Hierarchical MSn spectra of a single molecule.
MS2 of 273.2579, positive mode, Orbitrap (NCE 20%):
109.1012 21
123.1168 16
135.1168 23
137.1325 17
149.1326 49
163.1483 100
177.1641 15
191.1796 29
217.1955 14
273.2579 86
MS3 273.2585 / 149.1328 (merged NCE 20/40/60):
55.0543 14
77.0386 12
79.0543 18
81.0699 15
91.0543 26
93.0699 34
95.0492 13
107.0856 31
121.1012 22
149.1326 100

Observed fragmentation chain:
C20H33+, minus C9H16 gives C11H17+
Adduct	[M+H-2H2O]+
Formula	C20H36O2
Class	Diterpenoids
Np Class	Terpenoids; Diterpenoids
Name	Sclareol
Smiles	C=CC(C)(O)CCC1C(C)(O)CCC2C(C)(C)CCCC21C
